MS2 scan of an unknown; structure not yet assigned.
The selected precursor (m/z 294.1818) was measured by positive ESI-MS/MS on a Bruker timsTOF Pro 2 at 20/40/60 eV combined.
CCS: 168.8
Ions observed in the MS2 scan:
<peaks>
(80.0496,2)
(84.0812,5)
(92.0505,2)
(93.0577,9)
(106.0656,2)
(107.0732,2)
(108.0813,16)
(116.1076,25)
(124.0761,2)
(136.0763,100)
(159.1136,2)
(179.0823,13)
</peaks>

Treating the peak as [M+H]+ leaves a neutral of 294.1818 - 1.0073 = 293.1745 Da.
The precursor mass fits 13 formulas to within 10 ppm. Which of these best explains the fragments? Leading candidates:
C8H23N9OS -0.4 ppm, 35%
C15H23N3O3 +2.0 ppm, 99%
C9H24N7O2P +5.5 ppm, 37%
C8H20FN9O2 +7.2 ppm, 43%
We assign C15H23N3O3, which fits the MS/MS peaks best (+2.0 ppm; RDBE = 6).
Main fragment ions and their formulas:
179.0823 C9H11N2O2+, loss of C6H13NO
136.0763 C8H10NO+, loss of C7H14N2O2
116.1076 C6H14NO+, loss of C9H10N2O2
108.0813 C7H10N+, loss of C8H14N2O3
93.0577 C6H7N+, loss of C9H17N2O3
84.0812 C5H10N+, loss of C10H14N2O3
Substructure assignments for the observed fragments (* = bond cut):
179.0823 *C(=O)NCc1c(C)cc(C)[nH]c1=O
136.0763 *Cc1c(C)cc(C)[nH]c1=O
116.1076 *N(CCOC)C1CC1
84.0812 *CCN(*)C1CC1
The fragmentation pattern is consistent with COCCN(C(=O)NCc1c(C)cc(C)[nH]c1=O)C1CC1, formula C15H23N3O3.
